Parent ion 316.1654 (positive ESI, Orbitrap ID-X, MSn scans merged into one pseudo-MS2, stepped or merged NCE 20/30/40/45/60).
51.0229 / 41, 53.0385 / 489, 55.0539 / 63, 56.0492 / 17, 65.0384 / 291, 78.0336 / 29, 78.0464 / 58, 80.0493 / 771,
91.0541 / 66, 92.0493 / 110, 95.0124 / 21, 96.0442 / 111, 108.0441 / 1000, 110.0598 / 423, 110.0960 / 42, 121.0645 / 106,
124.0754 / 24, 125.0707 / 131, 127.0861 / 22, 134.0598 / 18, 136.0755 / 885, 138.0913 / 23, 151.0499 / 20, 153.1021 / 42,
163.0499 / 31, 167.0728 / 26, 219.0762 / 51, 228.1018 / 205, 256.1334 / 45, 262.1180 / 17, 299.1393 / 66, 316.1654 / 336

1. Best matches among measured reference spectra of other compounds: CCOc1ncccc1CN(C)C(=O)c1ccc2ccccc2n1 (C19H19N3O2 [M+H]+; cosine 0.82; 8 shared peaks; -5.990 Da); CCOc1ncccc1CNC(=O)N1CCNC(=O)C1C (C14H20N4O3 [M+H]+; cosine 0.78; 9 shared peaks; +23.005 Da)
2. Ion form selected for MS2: [M+H]+
3. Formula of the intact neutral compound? C17H21N3O3
4. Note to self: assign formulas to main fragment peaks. 136.0755 C8H10NO+, 108.0441 C6H6NO+, 80.0493 C5H6N+
5. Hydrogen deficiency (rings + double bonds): 9
6. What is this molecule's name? 3-[(2-ETHOXYPYRIDIN-3-YL)METHYL]-1-[(3-METHOXYPHENYL)METHYL]UREA
7. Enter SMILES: CCOc1ncccc1CNC(=O)NCc1cccc(OC)c1
